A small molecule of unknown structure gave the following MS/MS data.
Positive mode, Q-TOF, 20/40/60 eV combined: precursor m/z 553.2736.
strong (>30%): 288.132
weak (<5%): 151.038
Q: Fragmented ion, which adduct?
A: [2M+Na]+
Q: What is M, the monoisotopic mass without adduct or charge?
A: 265.1426
Q: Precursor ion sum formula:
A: C26H38N6NaO6+
Q: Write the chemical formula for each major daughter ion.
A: 288.132 C13H19N3NaO3+
Q: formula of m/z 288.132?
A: C13H19N3NaO3+
Q: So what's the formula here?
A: C13H19N3O3
Q: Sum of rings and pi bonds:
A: 6
Q: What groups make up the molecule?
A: amide
Q: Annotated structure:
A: CCc1noc(C2(NC(=O)C3CC3)CCOCC2)n1
Q: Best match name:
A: N-[4-(3-ethyl-1,2,4-oxadiazol-5-yl)oxan-4-yl]cyclopropanecarboxamide
